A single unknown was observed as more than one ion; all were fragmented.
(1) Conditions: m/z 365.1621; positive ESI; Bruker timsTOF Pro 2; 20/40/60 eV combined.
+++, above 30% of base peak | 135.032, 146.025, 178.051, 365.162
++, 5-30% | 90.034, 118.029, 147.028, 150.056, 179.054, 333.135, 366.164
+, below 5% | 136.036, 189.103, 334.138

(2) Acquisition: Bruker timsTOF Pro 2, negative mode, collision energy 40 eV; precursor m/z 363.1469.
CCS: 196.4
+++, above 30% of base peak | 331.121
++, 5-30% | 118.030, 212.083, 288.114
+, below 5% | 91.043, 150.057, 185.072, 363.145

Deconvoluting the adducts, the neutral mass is 364.1548 from 365.1621 as [M+H]+, 364.1542 from 363.1469 as [M-H]-.
1. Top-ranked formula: C20H20N4O3
2. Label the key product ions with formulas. from the [M-H]- precursor, 331.121 C19H15N4O2-, 288.114 C18H14N3O-, 212.083 C12H10N3O-, 150.057 C8H8NO2-, 118.030 C7H4NO-
3. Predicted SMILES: COC(=O)Nc1cccc(C(=O)Nc2cc(C)nn2-c2ccc(C)cc2)c1
